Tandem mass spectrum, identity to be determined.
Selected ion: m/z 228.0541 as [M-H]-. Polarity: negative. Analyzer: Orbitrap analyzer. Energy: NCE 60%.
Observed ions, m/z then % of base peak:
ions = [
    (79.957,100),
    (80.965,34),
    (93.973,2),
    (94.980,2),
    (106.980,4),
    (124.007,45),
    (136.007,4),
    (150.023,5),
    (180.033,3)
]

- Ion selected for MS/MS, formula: C6H14NO6S-
- Fragment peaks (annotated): 150.023 C4H8NO3S-, 136.007 C3H6NO3S-, 124.007 C2H6NO3S-, 106.980 C2H3O3S-, 80.965 HO3S-, 79.957 O3S-
- Interpret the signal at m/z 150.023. C4H8NO3S-
- Which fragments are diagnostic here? 124.007 = taurine, 79.957 = SO3 radical anion
- State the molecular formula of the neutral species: C6H15NO6S
- Assigned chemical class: Organosulfonic acids and derivatives
- Known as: TES
- Structure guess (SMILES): O=S(=O)(O)CCNC(CO)(CO)CO
